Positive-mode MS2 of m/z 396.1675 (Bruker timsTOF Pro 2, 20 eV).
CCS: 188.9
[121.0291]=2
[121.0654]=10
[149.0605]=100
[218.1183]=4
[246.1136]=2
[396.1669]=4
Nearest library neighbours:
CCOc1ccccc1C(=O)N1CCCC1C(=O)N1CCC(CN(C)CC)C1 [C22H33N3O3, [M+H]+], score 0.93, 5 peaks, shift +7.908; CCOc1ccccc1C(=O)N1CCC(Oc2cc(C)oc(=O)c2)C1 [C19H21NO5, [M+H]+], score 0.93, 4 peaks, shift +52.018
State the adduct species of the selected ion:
[M+H]+
Possible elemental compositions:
C20H21N5O4 (+2.2 ppm), C11H27ClFN5O7 (+4.9 ppm), C22H28Cl2FN (+4.9 ppm), C14H30N5O2PS2 (+6.0 ppm), C11H24F3N5O7 (-6.5 ppm); 104 CHNOPSFCl formulas within 10 ppm
Give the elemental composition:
C20H21N5O4
Exercise: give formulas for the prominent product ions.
218.1183 C13H16NO2+, 149.0605 C9H9O2+, 121.0654 C8H9O+
From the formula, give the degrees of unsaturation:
13
SMILES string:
c1(-c2noc(C3CCCN3C(=O)c3ccccc3OCC)n2)cc(C(N)=O)c[nH]1
